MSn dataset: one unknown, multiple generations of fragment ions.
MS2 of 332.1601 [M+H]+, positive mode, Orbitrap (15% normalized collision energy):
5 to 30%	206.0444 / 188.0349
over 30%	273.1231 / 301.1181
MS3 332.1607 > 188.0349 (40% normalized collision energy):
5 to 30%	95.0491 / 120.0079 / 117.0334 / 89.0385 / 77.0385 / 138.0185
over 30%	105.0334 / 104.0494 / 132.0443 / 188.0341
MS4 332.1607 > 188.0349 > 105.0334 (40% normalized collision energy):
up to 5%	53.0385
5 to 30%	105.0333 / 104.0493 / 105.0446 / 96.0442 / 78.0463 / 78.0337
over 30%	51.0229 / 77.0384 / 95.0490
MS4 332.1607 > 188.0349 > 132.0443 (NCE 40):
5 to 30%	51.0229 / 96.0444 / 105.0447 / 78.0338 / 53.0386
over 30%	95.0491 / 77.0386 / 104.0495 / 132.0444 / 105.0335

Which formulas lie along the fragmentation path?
C17H22N3O4+ -(C7H16N2O)-> C10H6NO3+ -(C2O2)-> C8H6NO+
formula	C17H21N3O4
smiles	CNC(=O)C(CC(C)C)NC(=O)c1ccc(-c2ccco2)[nH]c1=O
